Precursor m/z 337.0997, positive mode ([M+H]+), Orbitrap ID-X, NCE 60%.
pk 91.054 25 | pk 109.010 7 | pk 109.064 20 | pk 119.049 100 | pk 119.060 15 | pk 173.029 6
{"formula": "C19H16N2O2S", "fragments": "173.029 C10H7NS+; 119.060 C7H7N2+; 119.049 C8H7O+; 109.010 C6H5S+; 91.054 C7H7+", "smiles": "Cc1cccc(C(=O)N2N=C(c3ccco3)CC2c2cccs2)c1"}
